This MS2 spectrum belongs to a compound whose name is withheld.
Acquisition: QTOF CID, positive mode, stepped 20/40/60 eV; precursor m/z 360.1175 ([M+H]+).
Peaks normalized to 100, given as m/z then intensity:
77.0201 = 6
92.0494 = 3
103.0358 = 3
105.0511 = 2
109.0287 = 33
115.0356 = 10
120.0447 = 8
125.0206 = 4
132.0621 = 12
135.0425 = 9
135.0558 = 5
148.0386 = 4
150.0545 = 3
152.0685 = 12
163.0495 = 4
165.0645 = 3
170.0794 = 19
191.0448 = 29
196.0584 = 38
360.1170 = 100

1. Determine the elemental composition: C15H16F3N3O4
2. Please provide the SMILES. Cc1occc1-c1cc(NC(=O)N2CCC(O)(C(F)(F)F)CC2)no1
